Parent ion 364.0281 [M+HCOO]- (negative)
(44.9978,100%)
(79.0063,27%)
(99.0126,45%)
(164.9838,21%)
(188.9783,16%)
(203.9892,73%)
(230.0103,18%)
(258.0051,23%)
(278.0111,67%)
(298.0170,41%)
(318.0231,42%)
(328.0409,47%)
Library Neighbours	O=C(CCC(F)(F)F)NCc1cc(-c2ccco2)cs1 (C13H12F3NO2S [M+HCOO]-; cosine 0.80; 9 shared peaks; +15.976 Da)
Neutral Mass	319.0312
Candidate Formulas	C8H13ClF2N3O4P (-0.4 ppm), C8H15FNO7PS (+2.5 ppm), C13H12F3NOS2 (-4.2 ppm); 37 CHNOPSFCl formulas within 5 ppm
Formula	C13H12F3NOS2
Fragments	318.0231 C13H11F3NOS2-; 298.0170 C13H10F2NOS2-; 278.0111 C13H9FNOS2-; 258.0051 C13H8NOS2-; 164.9838 C8H5S2-
Neutral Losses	CH2O2 (formic acid from the adduct) to 318.0231
Smiles	c1sc(CNC(=O)CCC(F)(F)F)cc1-c1ccsc1
Name	N-({[3,3'-bithiophene]-5-yl}methyl)-4,4,4-trifluorobutanamide
Instrument	Orbitrap ID-X, MSn scans merged into one pseudo-MS2
Collision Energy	merged NCE 15/20/40/60
